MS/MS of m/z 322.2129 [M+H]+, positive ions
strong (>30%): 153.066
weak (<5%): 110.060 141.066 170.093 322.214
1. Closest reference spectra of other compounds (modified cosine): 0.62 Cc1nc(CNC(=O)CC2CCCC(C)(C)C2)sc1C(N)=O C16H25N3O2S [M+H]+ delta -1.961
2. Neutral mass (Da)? 321.2052
3. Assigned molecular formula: C17H27N3O3
4. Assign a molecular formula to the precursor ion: C17H28N3O3+
5. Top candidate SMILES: CCn1cc(CNC(=O)CCCC2CCCCC2)c(=O)[nH]c1=O
6. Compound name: 4-cyclohexyl-N-[(1-ethyl-2,4-dioxo-1,2,3,4-tetrahydropyrimidin-5-yl)methyl]butanamide
7. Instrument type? Orbitrap ID-X
8. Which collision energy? NCE 20
